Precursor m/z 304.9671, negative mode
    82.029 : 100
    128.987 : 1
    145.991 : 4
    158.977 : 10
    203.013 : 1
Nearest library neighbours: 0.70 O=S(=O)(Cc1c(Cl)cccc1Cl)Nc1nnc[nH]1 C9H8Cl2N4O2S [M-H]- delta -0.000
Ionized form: [M-H]-
Possible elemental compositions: C9H8Cl2N4O2S (-0.4 ppm), C5H6ClF3N6S2 (+2.5 ppm), C12HClF2N4O2 (-4.0 ppm); 64 CHNOPSFCl formulas within 10 ppm
Which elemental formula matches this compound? C9H8Cl2N4O2S
Major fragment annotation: 158.977 C7H5Cl2-
Total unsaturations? 7
Output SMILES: O=S(=O)(Cc1ccc(Cl)cc1Cl)Nc1nnc[nH]1
MS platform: Bruker timsTOF Pro 2
Collision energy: 40 eV
Collision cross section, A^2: 157.3
